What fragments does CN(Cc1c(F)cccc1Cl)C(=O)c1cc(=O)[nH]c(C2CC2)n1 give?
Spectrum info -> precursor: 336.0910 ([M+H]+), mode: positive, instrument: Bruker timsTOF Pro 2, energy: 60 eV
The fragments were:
83.030:5 107.030:19 108.037:13 116.990:7 123.000:3 143.006:100
CCS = 175.5
